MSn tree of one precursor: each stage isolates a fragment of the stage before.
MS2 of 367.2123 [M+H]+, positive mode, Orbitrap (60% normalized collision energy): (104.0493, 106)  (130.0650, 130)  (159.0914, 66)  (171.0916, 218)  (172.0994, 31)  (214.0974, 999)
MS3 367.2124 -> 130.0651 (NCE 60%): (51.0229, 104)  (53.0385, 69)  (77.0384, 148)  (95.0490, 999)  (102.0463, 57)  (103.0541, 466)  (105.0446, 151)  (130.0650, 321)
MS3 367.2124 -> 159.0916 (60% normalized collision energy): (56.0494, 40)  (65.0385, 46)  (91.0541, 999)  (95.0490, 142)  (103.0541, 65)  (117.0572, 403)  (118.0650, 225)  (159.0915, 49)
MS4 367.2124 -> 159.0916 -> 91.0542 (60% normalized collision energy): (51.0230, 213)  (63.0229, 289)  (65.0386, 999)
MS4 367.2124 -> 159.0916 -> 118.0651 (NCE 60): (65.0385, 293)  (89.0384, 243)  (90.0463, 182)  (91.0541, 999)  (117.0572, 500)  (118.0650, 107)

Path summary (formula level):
C21H27N4O2+ -(C12H19N3O2)-> C9H8N+
C21H27N4O2+ -(C11H16N2O2)-> C10H11N2+ -(C3H4N2)-> C7H7+
C21H27N4O2+ -(C11H16N2O2)-> C10H11N2+ -(C2H3N)-> C8H8N+
FORMULA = C21H26N4O2
SMILES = COC1C2CC3CN(C(=O)NCc4cnc(C)n4-c4ccccc4)C1C3C2
